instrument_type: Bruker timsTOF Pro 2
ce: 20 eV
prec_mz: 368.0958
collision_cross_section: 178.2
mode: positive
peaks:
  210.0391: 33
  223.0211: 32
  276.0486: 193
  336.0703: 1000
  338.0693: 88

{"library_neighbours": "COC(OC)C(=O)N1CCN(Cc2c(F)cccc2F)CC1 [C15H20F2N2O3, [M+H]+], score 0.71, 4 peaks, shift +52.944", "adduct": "[M+H]+", "formula": "C17H18FNO5S", "fragments": "336.0703 C16H15FNO4S+; 276.0486 C14H11FNO2S+", "smiles": "COCc1c(C(=O)NC2(C(=O)OC)CCOC2)sc2cccc(F)c12", "name": "methyl 3-[4-fluoro-3-(methoxymethyl)-1-benzothiophene-2-amido]oxolane-3-carboxylate"}
